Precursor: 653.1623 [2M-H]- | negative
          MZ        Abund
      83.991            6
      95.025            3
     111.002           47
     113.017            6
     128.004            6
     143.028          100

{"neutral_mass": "327.0853", "formula": "C14H15F2N3O2S", "smiles": "c1(COC)csc(NC(=O)NCCc2ccc(F)c(F)c2)n1", "instrument": "Bruker timsTOF Pro 2", "collision_energy": "60 eV", "ccs": "241.0"}
